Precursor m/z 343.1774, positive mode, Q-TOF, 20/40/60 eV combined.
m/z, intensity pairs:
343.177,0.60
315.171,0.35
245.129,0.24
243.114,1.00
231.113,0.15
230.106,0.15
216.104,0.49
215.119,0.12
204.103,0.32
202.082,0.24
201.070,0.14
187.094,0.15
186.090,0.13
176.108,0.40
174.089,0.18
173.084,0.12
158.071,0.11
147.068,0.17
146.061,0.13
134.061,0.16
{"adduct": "[M+H]+", "precursor_ion": "C18H23N4O3+", "formula": "C18H22N4O3", "rdbe": "10", "groups": "amide, benzene ring", "smiles": "Cc1ccc2c(c1)N(C(=O)c1cn(CC3(C)COC3)nn1)CC(C)O2"}
